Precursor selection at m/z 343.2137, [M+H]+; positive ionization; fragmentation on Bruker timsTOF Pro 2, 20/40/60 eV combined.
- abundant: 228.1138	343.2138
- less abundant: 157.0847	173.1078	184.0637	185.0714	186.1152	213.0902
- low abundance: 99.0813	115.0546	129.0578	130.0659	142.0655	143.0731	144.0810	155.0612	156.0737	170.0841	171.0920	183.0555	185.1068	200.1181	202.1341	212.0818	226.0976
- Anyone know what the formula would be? C19H26N4O2
- Best-matching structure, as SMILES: N(C)(C)c1cc(CNC(=O)NC(C)C2CCCO2)c2ccccc2n1
